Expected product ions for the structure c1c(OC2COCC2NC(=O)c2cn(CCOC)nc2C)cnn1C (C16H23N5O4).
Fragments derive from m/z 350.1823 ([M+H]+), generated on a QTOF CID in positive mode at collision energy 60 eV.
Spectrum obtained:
>30%:
109.0402
5-30%:
167.0818, 123.0559, 135.0561
<5%:
140.0949, 82.0293
